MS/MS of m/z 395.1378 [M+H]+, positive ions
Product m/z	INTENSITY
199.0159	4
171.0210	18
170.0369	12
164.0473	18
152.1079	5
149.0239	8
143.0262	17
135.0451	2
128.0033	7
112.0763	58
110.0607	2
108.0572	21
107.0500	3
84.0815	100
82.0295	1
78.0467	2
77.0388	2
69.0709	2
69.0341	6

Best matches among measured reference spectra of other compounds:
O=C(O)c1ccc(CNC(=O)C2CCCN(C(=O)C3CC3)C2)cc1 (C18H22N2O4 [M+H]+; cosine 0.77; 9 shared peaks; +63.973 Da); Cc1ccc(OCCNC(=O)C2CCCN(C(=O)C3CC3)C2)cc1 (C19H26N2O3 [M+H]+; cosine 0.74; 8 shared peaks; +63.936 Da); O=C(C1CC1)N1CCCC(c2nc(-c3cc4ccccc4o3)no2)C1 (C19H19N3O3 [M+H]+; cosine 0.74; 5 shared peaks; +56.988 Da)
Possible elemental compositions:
C19H23ClN2O5 (+2.5 ppm), C16H25F2N2O3PS (+3.5 ppm), C14H25F3O7S (+8.2 ppm); 156 CHNOPSFCl formulas within 10 ppm
Neutral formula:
C19H23ClN2O5
Structurally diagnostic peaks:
84.0815 = tetrahydropyridinium (piperidine type)
Please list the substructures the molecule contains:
carboxylic acid; amide; methoxy; benzene ring; piperidine; aryl chloride
Give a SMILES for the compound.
COc1ccc(C(NC(=O)C2CCCN(C(=O)C3CC3)C2)C(=O)O)cc1Cl
Instrument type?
Bruker timsTOF Pro 2
CE:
60 eV
CCS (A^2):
186.4
